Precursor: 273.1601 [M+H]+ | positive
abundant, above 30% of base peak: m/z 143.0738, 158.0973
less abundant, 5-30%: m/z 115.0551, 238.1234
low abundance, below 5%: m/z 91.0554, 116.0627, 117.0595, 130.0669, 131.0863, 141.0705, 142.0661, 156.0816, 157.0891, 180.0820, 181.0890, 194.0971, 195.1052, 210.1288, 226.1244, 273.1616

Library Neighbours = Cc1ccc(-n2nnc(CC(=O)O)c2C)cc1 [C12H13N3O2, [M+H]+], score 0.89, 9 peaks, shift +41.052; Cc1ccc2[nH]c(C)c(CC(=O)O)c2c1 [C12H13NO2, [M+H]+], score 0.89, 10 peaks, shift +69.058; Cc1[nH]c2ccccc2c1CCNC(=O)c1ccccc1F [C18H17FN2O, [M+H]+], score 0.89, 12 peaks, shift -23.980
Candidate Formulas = C8H22ClFN6O (+0.2 ppm), C16H20N2O2 (+1.3 ppm), C11H21ClN6 (+4.4 ppm), C11H20F4N2O (+6.1 ppm); 13 CHNOPSFCl formulas within 10 ppm
Formula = C16H20N2O2
Precursor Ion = C16H21N2O2+
Smiles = Cc1cccc2c(CCNC(=O)C3(O)CCC3)c[nH]c12
Instrument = Bruker timsTOF Pro 2
Collision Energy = 20/40/60 eV combined
Ccs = 160.9
